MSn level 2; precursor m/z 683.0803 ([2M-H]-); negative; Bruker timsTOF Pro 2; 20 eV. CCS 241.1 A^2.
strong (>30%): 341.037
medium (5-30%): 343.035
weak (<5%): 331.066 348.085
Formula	C14H15ClN2O4S
Precursor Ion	C28H29Cl2N4O8S2-
